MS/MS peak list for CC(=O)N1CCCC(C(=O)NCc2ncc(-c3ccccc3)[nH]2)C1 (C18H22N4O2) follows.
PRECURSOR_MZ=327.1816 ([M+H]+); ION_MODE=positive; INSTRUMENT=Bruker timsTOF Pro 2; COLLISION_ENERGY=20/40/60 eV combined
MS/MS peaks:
84.081[18] <C5H10N+>;
103.055[28];
112.076[32] <C6H10NO+>;
137.060[15] <C8H9O2+>;
154.087[11] <C8H12NO2+>;
157.077[100] <C10H9N2+>;
171.113[9] <C8H15N2O2+>;
327.182[87] <C18H23N4O2+>
